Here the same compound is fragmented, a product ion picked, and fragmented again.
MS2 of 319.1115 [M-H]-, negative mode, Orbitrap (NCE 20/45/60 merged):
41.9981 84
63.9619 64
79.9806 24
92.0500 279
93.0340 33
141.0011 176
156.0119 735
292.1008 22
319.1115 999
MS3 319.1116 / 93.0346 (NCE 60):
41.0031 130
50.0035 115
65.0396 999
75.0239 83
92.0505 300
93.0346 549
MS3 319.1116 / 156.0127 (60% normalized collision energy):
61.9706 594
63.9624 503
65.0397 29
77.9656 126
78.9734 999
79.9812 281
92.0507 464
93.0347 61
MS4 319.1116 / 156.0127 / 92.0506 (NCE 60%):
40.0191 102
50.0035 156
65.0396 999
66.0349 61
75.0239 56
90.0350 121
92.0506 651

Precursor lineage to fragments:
C16H19N2O3S-, minus C10H14N2O2S gives C6H5O-
C16H19N2O3S-, minus C10H13NO gives C6H6NO2S-, minus O2S gives C6H6N-
{"formula": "C16H20N2O3S", "smiles": "o1nc(C2CCCCC2)c(C)c1NS(=O)(=O)c1ccccc1"}
